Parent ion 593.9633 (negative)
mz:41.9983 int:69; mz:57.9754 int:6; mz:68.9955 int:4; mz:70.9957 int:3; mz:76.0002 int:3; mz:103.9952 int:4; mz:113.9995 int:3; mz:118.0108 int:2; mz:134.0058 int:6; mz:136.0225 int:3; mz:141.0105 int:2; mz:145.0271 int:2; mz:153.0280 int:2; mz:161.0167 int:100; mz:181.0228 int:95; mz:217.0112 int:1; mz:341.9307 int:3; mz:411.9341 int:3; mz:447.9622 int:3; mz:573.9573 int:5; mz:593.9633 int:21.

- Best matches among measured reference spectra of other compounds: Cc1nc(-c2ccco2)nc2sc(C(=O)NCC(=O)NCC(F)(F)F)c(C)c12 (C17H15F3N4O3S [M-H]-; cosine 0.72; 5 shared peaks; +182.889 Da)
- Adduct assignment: [M-H]-
- Calculate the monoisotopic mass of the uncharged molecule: 594.9726
- Neutral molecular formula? C20H14Cl3F6N3O3S
- Precursor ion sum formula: C20H13Cl3F6N3O3S-
- Exercise: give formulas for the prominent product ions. 573.9573 C20H12Cl3F5N3O3S-; 181.0228 C5H4F3N2O2-; 161.0167 C5H3F2N2O2-; 103.9952 C3F2NO-; 41.9983 CNO-
- Name: Lotilaner
- Write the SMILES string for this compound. Cc1cc(C2=NOC(c3cc(Cl)c(Cl)c(Cl)c3)(C(F)(F)F)C2)sc1C(=O)NCC(=O)NCC(F)(F)F
- Instrument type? Orbitrap ID-X, MSn scans merged into one pseudo-MS2
- CE: NCE 20/30/40/60 merged
